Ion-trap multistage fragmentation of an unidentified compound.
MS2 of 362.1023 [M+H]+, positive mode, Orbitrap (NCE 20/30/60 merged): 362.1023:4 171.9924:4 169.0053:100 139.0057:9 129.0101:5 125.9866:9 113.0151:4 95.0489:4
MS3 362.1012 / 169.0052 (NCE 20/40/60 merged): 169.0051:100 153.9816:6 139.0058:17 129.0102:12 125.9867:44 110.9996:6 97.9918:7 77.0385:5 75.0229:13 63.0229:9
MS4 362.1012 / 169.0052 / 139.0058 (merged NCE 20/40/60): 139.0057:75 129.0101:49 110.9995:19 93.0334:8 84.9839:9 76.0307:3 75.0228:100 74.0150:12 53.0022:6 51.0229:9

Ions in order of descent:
C16H17ClN5O3+, minus C8H11N5O gives C8H6ClO2+
FORMULA: C16H16ClN5O3
SMILES: COc1ccc(Cl)cc1C(=O)Nc1nnc(-c2ccnn2C(C)C)o1
